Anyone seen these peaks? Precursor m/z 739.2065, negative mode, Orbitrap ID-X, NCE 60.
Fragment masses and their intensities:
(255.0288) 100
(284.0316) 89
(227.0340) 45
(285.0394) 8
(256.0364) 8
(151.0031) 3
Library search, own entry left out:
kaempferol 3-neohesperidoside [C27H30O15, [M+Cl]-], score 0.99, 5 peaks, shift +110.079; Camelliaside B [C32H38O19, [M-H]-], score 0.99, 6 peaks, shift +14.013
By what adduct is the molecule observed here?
[M-H]-
What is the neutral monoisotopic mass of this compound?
740.2164
What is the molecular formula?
C33H40O19
Identify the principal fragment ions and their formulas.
285.0394 C15H9O6-; 284.0316 C15H8O6-; 255.0288 C14H7O5-
Anything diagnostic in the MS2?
151.0031 = flavonoid A-ring RDA ion (1,3A-)
Which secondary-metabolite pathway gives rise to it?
Shikimates and Phenylpropanoids; Flavonoids
Q: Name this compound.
Clitorin
Candidate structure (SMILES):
O(c1c(-c2ccc(O)cc2)oc2cc(O)cc(O)c2c1=O)C1OC(COC2OC(C)C(O)C(O)C2O)C(O)C(O)C1OC1OC(C)C(O)C(O)C1O
Which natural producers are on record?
Lysimachia nummularia, Lysimachia fortunei and 12 more
